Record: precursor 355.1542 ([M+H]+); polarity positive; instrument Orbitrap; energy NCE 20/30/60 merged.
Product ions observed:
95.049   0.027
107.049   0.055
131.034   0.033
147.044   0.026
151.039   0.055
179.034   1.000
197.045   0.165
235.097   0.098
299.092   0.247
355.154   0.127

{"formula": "C21H22O5", "groups": "ketone; phenol; methoxy; benzene ring; prenyl", "name": "Isoxanthohumol(Sophora)", "smiles": "COc1cc(O)c(CC=C(C)C)c2c1C(=O)CC(c1ccc(O)cc1)O2"}
